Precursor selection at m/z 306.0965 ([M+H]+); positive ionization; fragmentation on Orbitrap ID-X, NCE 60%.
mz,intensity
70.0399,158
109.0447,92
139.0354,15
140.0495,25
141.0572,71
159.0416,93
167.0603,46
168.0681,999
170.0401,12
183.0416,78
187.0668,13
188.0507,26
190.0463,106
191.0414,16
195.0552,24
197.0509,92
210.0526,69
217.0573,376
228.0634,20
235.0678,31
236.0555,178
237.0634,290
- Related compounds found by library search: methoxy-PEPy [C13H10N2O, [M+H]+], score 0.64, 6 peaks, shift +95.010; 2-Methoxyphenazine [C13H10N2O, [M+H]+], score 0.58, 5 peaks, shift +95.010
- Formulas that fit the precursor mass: C14H10F3N5 (+1.3 ppm), C16H16FNO2S (+2.1 ppm), C8H21ClN3O5P (-5.0 ppm); 20 CHNOPSFCl formulas within 5 ppm
- Which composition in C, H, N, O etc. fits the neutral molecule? C14H10F3N5
- RDB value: 11
- Structure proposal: c1ccc(C(F)(F)F)cc1-n1cccc1C=Nn1cnnc1
